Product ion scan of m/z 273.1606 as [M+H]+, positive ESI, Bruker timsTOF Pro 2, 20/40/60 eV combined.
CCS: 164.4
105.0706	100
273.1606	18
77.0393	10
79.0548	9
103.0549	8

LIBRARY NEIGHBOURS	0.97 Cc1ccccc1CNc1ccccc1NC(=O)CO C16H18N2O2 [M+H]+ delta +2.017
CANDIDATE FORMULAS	C7H22FN6O2P (+2.7 ppm), C14H25O3P (-3.0 ppm), C16H20N2O2 (+3.1 ppm); 14 CHNOPSFCl formulas within 10 ppm
FORMULA	C16H20N2O2
DIAGNOSTIC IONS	77.0393 = phenyl
SMILES	Cc1ccc(Cn2nc(C)c(CCC(=O)O)c2C)cc1
